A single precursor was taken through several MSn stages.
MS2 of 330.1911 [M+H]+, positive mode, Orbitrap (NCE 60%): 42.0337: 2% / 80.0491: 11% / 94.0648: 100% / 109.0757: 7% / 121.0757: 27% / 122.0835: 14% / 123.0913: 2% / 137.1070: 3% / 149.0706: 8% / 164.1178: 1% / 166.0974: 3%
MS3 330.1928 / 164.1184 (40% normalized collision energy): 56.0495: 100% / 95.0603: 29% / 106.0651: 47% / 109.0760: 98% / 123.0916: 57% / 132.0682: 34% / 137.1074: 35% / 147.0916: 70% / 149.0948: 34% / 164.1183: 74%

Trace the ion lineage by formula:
C17H24N5O2+, minus C8H10N2O2 gives C9H14N3+
FORMULA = C17H23N5O2
SMILES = Cc1c(C2OCCC2NC(=O)c2ccnc(N(C)C)c2)cnn1C
